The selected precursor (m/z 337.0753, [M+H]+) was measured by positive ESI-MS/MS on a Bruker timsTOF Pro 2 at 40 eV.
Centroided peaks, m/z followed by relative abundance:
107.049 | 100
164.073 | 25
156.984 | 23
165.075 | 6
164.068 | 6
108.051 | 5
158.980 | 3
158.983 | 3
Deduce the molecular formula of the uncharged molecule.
C16H14ClFN2O3
Molecular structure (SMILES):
NC(=O)COc1ccc(CNC(=O)c2cccc(F)c2Cl)cc1
